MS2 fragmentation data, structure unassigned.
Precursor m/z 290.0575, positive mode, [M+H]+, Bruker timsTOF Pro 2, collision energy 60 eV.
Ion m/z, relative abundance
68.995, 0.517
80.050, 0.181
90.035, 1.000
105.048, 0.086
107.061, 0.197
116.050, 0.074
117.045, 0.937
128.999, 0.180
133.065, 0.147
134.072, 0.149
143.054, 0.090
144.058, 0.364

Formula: C11H10F3N3OS
Groups: amide, thioether, benzene ring, pyrazole, trifluoromethyl
Name: N-(1H-indazol-7-yl)-2-[(trifluoromethyl)sulfanyl]propanamide
Smiles: CC(SC(F)(F)F)C(=O)Nc1cccc2cn[nH]c12
